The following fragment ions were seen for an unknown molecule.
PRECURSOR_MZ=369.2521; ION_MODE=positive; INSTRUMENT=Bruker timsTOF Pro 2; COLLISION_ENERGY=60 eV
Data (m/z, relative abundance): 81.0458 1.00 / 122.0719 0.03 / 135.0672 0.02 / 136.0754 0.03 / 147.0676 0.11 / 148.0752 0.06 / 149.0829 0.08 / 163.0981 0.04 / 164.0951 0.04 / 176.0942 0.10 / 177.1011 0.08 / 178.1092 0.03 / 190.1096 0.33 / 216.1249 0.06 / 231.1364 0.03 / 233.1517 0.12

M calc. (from [M+H]+): 369.2521 - 1.0073 = 368.2448 Da
Neutral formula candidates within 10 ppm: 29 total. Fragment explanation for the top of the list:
C16H29FN8O 0.0 ppm, 96%
C19H28N8 +3.1 ppm, 100%
C16H32N8S -6.1 ppm, 96%
Fragment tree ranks C19H28N8 first (+3.1 ppm, RDBE 10).
Explaining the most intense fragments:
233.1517 C11H17N6+, loss of C8H12N2
190.1096 C9H12N5+, loss of C10H17N3
177.1011 C8H11N5+, loss of C11H18N3
176.0942 C8H10N5+, loss of C11H19N3
149.0829 C7H9N4+, loss of C12H20N4
147.0676 C7H7N4+, loss of C12H22N4
81.0458 C4H5N2+, loss of C15H24N6
Portions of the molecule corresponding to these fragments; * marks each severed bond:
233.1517 *N1CCN(c2nc(C)nc3c2cnn3C)CC1
149.0829 *c1nc(C)nc2c1cnn2C
147.0676 *c1nc(C)nc2c1cnn2C
81.0458 *Cc1cnn(*)c1
The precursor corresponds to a C19H28N8 species with structure Cc1nc(N2CCN(Cc3cnn(C(C)(C)C)c3)CC2)c2cnn(C)c2n1.
